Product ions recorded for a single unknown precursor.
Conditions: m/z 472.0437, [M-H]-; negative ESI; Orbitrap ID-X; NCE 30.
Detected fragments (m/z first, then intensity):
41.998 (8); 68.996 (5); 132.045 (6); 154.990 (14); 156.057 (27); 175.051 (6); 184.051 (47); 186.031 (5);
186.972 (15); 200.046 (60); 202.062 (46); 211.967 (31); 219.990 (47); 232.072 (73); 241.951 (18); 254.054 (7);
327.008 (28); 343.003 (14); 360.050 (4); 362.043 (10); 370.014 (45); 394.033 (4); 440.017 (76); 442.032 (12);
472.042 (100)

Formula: C20H16Cl2F3N3O3
Smiles: CON=CNC(=O)c1ccc(C2=NOC(c3cc(Cl)cc(Cl)c3)(C(F)(F)F)C2)cc1C
Name: Fluxametamide
